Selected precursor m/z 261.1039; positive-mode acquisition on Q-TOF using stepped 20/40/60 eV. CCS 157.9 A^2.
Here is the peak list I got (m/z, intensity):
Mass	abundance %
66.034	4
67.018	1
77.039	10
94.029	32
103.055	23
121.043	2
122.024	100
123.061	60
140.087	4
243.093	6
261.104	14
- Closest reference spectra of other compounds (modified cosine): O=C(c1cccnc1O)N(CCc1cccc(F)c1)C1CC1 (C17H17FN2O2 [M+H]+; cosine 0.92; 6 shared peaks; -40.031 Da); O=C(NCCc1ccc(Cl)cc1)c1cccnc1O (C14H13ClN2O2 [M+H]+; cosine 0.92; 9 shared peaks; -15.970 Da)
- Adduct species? [M+H]+
- Which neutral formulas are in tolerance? C14H13FN2O2 (+2.0 ppm), C8H15F3N2O4 (-6.8 ppm), C9H13F5N2O (+7.0 ppm), C7H10F2N8O (+7.9 ppm); 23 CHNOPSFCl formulas within 10 ppm
- Molecular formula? C14H13FN2O2
- What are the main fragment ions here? 243.093 C14H12FN2O+; 140.087 C8H11FN+; 123.061 C8H8F+; 122.024 C6H4NO2+; 103.055 C8H7+; 94.029 C5H4NO+; 77.039 C6H5+; 66.034 C4H4N+
- Can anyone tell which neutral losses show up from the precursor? H2O (water) to 243.093
- What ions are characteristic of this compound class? 77.039 = phenyl
- Title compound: N-[2-(4-fluorophenyl)ethyl]-2-hydroxypyridine-3-carboxamide
- What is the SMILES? O=C(NCCc1ccc(F)cc1)c1cccnc1O
